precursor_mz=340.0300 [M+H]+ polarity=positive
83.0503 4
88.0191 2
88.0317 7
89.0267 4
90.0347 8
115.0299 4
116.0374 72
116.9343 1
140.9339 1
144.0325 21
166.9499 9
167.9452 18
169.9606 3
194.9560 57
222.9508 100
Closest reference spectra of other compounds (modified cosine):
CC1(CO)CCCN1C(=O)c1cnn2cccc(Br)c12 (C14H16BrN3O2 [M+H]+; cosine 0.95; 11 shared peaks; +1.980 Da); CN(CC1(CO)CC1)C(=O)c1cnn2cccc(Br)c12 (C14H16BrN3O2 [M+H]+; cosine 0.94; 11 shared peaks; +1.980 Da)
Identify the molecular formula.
C13H14BrN3O3
Assign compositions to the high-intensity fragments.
222.9508 C8H4BrN2O+; 194.9560 C7H4BrN2+; 144.0325 C8H4N2O+; 116.0374 C7H4N2+; 90.0347 C6H4N+
Functional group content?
amide, alcohol, pyridine, pyrazole, aryl bromide
SMILES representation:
O=C(NC1CCOCC1O)c1cnn2cccc(Br)c12
MS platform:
Bruker timsTOF Pro 2
CE:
60 eV
CCS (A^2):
162.6
